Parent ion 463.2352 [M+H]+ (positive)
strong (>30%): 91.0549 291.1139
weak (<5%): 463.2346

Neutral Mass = 462.2267
Formula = C26H30N4O4
Groups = amide; methoxy; carbamate; benzene ring; piperidine; pyrazole
Smiles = CCOC(=O)N1CCC(NC(=O)c2cn(Cc3ccccc3)nc2-c2ccc(OC)cc2)CC1
Instrument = Bruker timsTOF Pro 2
Collision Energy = 20/40/60 eV combined
Ccs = 213.9
